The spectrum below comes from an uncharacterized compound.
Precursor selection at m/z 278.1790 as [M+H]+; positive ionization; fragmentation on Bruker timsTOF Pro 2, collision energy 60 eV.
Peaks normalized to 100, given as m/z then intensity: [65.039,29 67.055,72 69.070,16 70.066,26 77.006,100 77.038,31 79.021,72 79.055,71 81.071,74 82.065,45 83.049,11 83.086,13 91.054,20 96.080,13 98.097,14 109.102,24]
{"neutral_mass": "277.1712", "precursor_ion": "C13H28NO3S+", "fragments": "81.071 C6H9+, 77.006 C2H5OS+, 67.055 C5H7+", "formula": "C13H27NO3S", "rdbe": "1", "groups": "secondary amine", "smiles": "CCS(=O)(=O)CC(C)NCC1CCOC1C(C)C", "name": "[1-(ethanesulfonyl)propan-2-yl]({[(2R,3R)-2-(propan-2-yl)oxolan-3-yl]methyl})amine"}
